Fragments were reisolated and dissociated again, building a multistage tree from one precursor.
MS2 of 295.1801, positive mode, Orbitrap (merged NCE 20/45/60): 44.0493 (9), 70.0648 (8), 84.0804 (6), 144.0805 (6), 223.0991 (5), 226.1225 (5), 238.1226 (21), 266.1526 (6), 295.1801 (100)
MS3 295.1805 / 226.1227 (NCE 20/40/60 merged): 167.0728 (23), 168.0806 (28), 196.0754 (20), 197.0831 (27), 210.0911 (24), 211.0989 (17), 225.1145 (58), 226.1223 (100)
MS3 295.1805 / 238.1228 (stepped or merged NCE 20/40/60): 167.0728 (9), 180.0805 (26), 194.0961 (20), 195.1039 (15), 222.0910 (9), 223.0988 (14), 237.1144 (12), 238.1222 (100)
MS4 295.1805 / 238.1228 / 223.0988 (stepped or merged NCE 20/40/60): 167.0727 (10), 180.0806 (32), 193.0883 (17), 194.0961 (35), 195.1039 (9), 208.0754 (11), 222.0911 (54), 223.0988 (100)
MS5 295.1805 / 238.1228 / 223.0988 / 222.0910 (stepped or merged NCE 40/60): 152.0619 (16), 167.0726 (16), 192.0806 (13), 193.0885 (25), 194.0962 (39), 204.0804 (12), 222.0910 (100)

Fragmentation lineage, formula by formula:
C19H23N2O+, minus C4H7N gives C15H16NO+
C19H23N2O+, minus C3H7N gives C16H16NO+, minus CH3 gives C15H13NO+, minus H gives C15H12NO+
Question: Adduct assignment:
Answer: [M+H]+
Question: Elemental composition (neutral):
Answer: C19H22N2O
Question: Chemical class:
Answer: Eburnan-type alkaloids
Question: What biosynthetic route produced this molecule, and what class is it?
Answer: Alkaloids / Tryptophan alkaloids
Question: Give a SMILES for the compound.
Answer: CCC12CCCN3CCc4c(n(c5ccccc45)C(=O)C1)C32
Question: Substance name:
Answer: eburnamonine
Question: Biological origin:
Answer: Kopsia griffithii, Kopsia pauciflora, Kopsia larutensis, Kopsia dasyrachis and 9 more
